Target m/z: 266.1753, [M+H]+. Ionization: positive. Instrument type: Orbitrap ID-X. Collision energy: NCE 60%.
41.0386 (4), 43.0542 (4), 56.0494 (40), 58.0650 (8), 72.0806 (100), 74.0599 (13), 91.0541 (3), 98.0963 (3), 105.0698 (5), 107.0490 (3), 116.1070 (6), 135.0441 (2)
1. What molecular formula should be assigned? C15H23NO3
2. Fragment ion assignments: 74.0599 C3H8NO+, 72.0806 C4H10N+, 56.0494 C3H6N+
3. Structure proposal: OC(CNC(C)C)COc1ccccc1OCC=C
4. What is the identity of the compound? oxprenolol
